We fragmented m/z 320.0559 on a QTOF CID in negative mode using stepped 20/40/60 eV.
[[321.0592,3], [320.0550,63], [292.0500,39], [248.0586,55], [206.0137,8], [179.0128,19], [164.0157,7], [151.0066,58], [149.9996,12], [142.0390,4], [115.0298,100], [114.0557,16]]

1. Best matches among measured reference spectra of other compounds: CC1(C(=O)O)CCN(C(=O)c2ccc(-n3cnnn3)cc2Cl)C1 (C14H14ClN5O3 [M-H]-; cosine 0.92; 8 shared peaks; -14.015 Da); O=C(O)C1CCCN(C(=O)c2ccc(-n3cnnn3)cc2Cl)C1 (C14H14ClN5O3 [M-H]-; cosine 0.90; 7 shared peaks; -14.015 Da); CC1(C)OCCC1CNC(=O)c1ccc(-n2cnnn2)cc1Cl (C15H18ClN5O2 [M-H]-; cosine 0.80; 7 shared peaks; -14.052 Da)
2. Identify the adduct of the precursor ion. [M-H]-
3. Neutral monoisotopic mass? 321.0629
4. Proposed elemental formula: C13H12ClN5O3
5. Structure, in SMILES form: c1nnnn1-c1ccc(C(=O)N2CCC(C(=O)O)C2)c(Cl)c1
